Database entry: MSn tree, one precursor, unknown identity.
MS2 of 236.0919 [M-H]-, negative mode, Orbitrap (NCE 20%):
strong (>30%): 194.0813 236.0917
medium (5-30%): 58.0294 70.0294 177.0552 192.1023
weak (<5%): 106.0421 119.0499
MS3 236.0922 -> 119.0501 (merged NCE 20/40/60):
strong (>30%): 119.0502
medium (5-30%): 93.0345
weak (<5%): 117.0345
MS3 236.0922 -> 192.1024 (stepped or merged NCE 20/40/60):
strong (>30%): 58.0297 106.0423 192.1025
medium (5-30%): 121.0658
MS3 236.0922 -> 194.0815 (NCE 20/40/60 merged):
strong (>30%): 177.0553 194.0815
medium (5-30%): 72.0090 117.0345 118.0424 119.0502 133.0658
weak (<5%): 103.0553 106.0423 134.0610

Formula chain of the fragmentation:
C12H14NO4- -(C4H7NO3)-> C8H7O-
C12H14NO4- -(CO2)-> C11H14NO2-
C12H14NO4- -(C2H2O)-> C10H12NO3-
Determine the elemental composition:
C12H15NO4
Annotated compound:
2-acetamido-3-(4-methoxyphenyl)propanoic Acid
Elucidated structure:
COc1ccc(CC(NC(C)=O)C(=O)O)cc1
